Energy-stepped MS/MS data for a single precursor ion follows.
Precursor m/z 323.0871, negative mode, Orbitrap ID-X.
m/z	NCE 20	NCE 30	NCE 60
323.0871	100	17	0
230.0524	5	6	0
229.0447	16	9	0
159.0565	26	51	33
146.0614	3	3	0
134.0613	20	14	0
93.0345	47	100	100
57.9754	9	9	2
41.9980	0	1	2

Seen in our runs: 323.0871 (C18H15N2O2S-) tops the low-energy scan, 93.0345 (C6H5O-) tops the high-energy scan.
Q: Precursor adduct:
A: [M-H]-
Q: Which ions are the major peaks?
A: 229.0447 C12H9N2OS-; 134.0613 C8H8NO-; 93.0345 C6H5O-
Q: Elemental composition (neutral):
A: C18H16N2O2S
Q: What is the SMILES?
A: c1cc(C)ccc1C(=O)Nc1nc(COc2ccccc2)cs1
